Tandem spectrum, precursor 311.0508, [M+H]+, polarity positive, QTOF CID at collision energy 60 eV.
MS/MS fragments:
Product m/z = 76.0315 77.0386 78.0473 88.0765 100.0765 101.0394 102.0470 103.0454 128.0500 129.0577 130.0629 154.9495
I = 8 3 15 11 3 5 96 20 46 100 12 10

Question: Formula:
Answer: C12H15BrN4O
Question: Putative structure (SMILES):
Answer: CN(CCO)Cc1cn(-c2ccc(Br)cc2)nn1
